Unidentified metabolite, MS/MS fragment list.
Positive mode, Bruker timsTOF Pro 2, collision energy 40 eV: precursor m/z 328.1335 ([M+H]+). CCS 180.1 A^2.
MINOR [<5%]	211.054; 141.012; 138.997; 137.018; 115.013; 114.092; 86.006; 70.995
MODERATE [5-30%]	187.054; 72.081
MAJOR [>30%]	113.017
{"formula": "C14H21N3O4S", "smiles": "CCOC(=O)Cc1csc(NC(=O)C(NC(C)=O)C(C)C)n1"}
